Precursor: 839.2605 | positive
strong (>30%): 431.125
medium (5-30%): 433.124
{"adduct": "[2M+Na]+", "neutral_mass": "408.1353", "formula": "C22H21ClN4O2", "precursor_ion": "C44H42Cl2N8NaO4+", "instrument": "Bruker timsTOF Pro 2", "collision_energy": "60 eV", "ccs": "271.8"}
